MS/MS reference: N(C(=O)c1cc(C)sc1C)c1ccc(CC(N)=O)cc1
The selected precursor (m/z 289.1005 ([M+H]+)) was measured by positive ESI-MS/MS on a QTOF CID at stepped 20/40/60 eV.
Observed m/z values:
strong (>30%): 139.0218 [C7H7OS+]
medium (5-30%): 77.0385 [C6H5+] 106.0653 [C7H8N+] 111.0268 [C6H7S+] 113.0421 [C6H9S+] 244.0801 [C14H14NOS+] 272.0747 [C15H14NO2S+] 289.1006 [C15H17N2O2S+]
